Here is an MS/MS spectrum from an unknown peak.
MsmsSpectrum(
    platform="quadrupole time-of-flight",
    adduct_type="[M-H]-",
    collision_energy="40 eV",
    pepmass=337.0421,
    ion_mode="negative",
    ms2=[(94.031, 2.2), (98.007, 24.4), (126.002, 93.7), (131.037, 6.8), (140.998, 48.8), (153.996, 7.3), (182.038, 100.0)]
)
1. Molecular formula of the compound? C15H15ClN2O3S
2. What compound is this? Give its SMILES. Cc1csc(=O)n1CC(=O)N1CC(C)Oc2c(Cl)cccc21
3. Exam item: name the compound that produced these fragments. 3-[2-(8-chloro-2-methyl-3,4-dihydro-2H-1,4-benzoxazin-4-yl)-2-oxoethyl]-4-methyl-2,3-dihydro-1,3-thiazol-2-one
